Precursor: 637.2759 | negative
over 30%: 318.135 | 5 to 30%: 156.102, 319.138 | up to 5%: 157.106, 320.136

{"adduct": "[2M-H]-", "formula": "C17H21NO5", "fragments": "318.135 C17H20NO5-, 156.102 C8H14NO2-", "smiles": "O=C(O)CCC1CCCCN1C(=O)C1COc2ccccc2O1", "instrument": "Bruker timsTOF Pro 2", "collision_energy": "20 eV", "ccs": "238.6"}
